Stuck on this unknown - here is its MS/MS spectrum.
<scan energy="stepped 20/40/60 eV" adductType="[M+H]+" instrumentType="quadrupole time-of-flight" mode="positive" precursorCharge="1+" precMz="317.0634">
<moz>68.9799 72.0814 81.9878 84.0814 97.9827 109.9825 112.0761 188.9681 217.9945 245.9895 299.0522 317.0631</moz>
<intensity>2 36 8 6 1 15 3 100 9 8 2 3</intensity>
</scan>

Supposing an [M+H]+ ion, M works out to 317.0634 - 1.0073 = 316.0561 Da.
How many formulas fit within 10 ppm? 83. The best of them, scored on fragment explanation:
C10H10F2N6O2S +2.3 ppm, 100%
C12H16N2O4S2 +3.1 ppm, 100%
C9H12ClF3N4O3 +3.5 ppm, 99%
Tied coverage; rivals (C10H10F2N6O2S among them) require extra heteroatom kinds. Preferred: C12H16N2O4S2, +3.1 ppm, RDBE 6.
The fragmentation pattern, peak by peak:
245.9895 C8H8NO4S2+, loss of pyrrolidine (C4H9N)
217.9945 C7H8NO3S2+, loss of C5H9NO
188.9681 C6H5O3S2+, loss of C6H12N2O
109.9825 C5H2OS+, loss of C7H15N2O3S
84.0814 C5H10N+, loss of C7H7NO4S2
81.9878 C4H2S+, loss of C8H15N2O4S
72.0814 C4H10N+, loss of C8H7NO4S2
Substructure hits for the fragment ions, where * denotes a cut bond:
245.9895 *C(=O)CNC(=O)c1csc(S(C)(=O)=O)c1
217.9945 *CNC(=O)c1csc(S(C)(=O)=O)c1
188.9681 *C(=O)c1csc(S(C)(=O)=O)c1
109.9825 *C(=O)c1csc(*)c1
It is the C12H16N2O4S2 compound drawn as CS(=O)(=O)c1cc(C(=O)NCC(=O)N2CCCC2)cs1.
